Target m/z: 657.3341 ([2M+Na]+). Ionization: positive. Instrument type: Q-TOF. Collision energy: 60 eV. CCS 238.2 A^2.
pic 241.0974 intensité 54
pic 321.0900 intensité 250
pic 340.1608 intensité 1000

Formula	C15H22F3N3O
